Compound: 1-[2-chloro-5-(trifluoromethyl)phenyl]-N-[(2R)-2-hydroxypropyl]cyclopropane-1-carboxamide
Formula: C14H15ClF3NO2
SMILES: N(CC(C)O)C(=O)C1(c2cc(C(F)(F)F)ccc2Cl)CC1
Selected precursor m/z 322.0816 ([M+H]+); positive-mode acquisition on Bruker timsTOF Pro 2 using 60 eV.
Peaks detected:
strong (>30%): 115.055 133.045 164.044 183.042 184.050
medium (5-30%): 150.024 163.036 182.034 193.003 199.012
weak (<5%): 143.030 149.016 191.042 217.003
